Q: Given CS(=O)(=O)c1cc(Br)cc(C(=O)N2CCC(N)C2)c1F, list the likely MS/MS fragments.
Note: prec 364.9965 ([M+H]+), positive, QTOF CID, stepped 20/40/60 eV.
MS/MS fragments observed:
93.0138 3
171.9325 12 C6H2BrF+
187.9274 3
199.9273 26 C7H2BrFO+
278.9123 100 C8H5BrFO3S+
347.9697 9 C12H12BrFNO3S+
364.9962 59 C12H15BrFN2O3S+
